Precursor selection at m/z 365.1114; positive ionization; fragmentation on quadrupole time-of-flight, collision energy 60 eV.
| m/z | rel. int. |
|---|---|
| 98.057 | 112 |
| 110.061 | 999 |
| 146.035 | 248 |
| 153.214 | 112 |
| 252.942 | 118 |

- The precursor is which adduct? [M+Na]+
- Formulas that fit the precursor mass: C24H16F2 (+0.5 ppm), C11H24ClN4O4P (-0.6 ppm), C18H18N2O5 (+1.8 ppm); 76 CHNOPSFCl formulas within 10 ppm
- Identify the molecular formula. C18H18N2O5
- Annotated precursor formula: C18H18N2NaO5+
- What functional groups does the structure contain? imide; methoxy; carbamate; benzene ring
- SMILES: COc1cccc(-c2cnc(CN3C(=O)OC4(CCCC4)C3=O)o2)c1
- Putative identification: 3-{[5-(3-methoxyphenyl)-1,3-oxazol-2-yl]methyl}-1-oxa-3-azaspiro[4.4]nonane-2,4-dione
